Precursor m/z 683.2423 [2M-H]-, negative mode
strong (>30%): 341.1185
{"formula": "C15H22N2O5S", "instrument": "Bruker timsTOF Pro 2", "collision_energy": "40 eV", "ccs": "250.0"}
